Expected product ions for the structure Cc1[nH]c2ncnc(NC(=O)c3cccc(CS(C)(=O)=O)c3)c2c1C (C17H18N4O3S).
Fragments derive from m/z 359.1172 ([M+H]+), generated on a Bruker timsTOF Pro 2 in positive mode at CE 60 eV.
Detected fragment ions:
90.047, 100; 118.042, 42; 146.072, 29; 89.039, 24; 119.061, 6; 164.083, 4
Collision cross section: 182.1
